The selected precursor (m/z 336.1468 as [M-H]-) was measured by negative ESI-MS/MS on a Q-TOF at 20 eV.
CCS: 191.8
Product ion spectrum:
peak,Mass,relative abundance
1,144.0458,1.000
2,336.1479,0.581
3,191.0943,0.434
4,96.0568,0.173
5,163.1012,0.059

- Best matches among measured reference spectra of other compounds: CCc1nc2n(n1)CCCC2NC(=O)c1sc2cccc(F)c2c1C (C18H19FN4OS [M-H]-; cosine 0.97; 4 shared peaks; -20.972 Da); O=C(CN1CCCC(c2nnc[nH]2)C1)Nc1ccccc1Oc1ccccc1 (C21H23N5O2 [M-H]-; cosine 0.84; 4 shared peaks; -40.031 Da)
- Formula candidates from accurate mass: C11H24F4N3O2P (-0.4 ppm), C18H19N5O2 (+0.6 ppm), C13H22F3N5S (-2.2 ppm), C15H20FN5O3 (-2.8 ppm), C18H24FNO2S (+8.6 ppm); 37 CHNOPSFCl formulas within 10 ppm
- Assigned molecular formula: C18H19N5O2
- Formula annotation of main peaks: 191.0943 C9H11N4O-; 144.0458 C9H6NO-; 96.0568 C4H6N3-
- Any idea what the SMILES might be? c1(C(=O)NC2CCCn3nc(CC)nc32)cnc(-c2ccccc2)o1
